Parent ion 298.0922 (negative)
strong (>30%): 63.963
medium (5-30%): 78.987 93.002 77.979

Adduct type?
[M-H]-
Which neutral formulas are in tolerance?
C14H18FNO3S (+1.1 ppm), C10H17N7S2 (+2.6 ppm), C11H17ClF3N3O (-5.8 ppm), C13H21Cl2F2N (-8.1 ppm), C11H20Cl2FN3O (+9.1 ppm); 33 CHNOPSFCl formulas within 10 ppm
What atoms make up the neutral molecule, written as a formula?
C14H18FNO3S
What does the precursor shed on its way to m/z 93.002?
C12H12FNO
Can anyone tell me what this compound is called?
N-(1,1-dioxo-1lambda6-thian-3-yl)-3-(3-fluorophenyl)propanamide
Connectivity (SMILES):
O=C(CCc1cccc(F)c1)NC1CCCS(=O)(=O)C1
MS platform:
Bruker timsTOF Pro 2
Energy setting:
60 eV
CCS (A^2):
170.9
